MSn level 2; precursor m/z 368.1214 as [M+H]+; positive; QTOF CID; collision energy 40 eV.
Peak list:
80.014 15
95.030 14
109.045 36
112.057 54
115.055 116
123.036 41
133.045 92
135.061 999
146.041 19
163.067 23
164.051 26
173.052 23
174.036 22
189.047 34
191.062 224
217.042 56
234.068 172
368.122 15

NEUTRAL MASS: 367.1132
DIAGNOSTIC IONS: 109.045 = fluorobenzyl
FORMULA: C20H15F2N3O2
GROUPS: amide; benzene ring; aryl fluoride
SMILES: O=C(NC1CCc2ccc(F)cc21)c1ccc(=O)n(-c2ccccc2F)n1
